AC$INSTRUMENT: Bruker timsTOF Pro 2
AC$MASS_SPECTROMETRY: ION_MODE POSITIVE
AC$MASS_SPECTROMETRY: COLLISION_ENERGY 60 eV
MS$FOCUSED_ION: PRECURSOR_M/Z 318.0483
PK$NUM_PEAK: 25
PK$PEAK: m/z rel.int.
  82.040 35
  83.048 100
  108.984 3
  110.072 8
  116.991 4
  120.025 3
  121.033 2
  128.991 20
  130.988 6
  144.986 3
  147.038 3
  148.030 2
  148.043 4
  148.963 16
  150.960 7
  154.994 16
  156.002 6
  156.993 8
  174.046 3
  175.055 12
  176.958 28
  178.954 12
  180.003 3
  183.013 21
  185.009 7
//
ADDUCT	[M+H]+
FRAGMENTS	176.958 C6H3ClFOS+, 148.963 C5H3ClFS+, 128.991 C6H3ClF+, 108.984 C6H2Cl+, 82.040 C3H4N3+
FORMULA	C12H13ClFN3O2S
GROUPS	aniline nitrogen, sulfonamide, benzene ring, pyrazole, aryl fluoride, aryl chloride
SMILES	CC(C)n1ccc(NS(=O)(=O)c2ccc(F)cc2Cl)n1
NAME	2-chloro-4-fluoro-N-[1-(propan-2-yl)-1H-pyrazol-3-yl]benzene-1-sulfonamide
